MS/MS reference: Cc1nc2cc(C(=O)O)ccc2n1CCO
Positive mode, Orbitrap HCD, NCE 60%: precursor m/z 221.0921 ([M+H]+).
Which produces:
MINOR (<5%): 104.049	132.068 [C8H8N2+]	149.071 [C8H9N2O+]	175.050 [C9H7N2O2+]
MODERATE (5-30%): 45.033 [C2H5O+]	65.038	131.060 [C8H7N2+]	159.055 [C9H7N2O+]	159.067
MAJOR (>30%): 92.049	133.076 [C8H9N2+]	177.066 [C9H9N2O2+]
